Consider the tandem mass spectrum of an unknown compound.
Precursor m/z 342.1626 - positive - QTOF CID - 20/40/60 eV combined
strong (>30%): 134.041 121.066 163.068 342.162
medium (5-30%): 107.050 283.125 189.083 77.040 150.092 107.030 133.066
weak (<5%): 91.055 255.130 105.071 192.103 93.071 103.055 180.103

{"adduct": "[M+H]+", "precursor_ion": "C19H21FN3O2+", "formula": "C19H20FN3O2", "smiles": "CC(=O)NCc1ccc(C2CCCN2Cc2ccc(C#N)cc2F)o1"}
